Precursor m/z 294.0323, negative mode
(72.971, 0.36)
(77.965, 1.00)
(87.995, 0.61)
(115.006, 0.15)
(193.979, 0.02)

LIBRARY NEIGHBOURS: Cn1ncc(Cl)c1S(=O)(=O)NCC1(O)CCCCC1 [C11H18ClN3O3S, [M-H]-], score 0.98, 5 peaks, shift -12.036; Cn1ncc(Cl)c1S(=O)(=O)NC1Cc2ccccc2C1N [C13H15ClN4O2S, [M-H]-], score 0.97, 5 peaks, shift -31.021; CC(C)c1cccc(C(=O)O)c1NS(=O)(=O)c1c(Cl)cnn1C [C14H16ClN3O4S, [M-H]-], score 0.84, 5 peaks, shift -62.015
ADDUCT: [M-H]-
FORMULA: C9H14ClN3O4S
FRAGMENTS: 115.006 C4H4ClN2-, 77.965 NO2S-
RDBE: 4
GROUPS: carboxylic acid; sulfonamide; pyrazole; aryl chloride
SMILES: CC(C)C(NS(=O)(=O)c1c(Cl)cnn1C)C(=O)O
INSTRUMENT: Bruker timsTOF Pro 2
COLLISION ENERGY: 60 eV
CCS: 163.7
